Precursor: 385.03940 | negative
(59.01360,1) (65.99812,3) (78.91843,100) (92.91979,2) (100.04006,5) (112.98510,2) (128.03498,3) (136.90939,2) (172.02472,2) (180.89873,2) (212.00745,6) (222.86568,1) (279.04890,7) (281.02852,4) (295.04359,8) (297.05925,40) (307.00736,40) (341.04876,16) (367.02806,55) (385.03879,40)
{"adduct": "[M-H]-", "formula": "C15H19BrN2O5", "precursor_ion": "C15H18BrN2O5-", "diagnostic_ions": "78.91843 = bromide", "name": "Mebrofenin", "smiles": "Cc1cc(C)c(NC(=O)CN(CC(=O)O)CC(=O)O)c(C)c1Br", "instrument": "Orbitrap ID-X", "collision_energy": "NCE 20/30/60 merged"}
